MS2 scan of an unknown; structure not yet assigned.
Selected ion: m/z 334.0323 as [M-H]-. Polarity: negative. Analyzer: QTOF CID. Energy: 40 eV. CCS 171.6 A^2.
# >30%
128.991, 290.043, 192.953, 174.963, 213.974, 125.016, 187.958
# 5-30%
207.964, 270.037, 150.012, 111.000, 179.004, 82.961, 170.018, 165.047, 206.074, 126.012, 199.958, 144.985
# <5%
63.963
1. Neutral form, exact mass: 335.0394
2. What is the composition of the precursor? C13H14ClFNO4S-
3. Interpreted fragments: 290.043 C12H14ClFNO2S-; 207.964 C6H4ClFNO2S-; 192.953 C6H3ClFO2S-; 187.958 C6H3ClNO2S-; 128.991 C6H3ClF-
4. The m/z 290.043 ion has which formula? C12H14ClFNO2S-
5. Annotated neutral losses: CO2 (carbon dioxide) to 290.043
6. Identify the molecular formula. C13H15ClFNO4S
7. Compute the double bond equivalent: 6
8. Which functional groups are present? carboxylic acid; sulfonamide; benzene ring; piperidine; aryl fluoride; aryl chloride
9. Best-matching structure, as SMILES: CC1CCC(C(=O)O)CN1S(=O)(=O)c1cccc(Cl)c1F
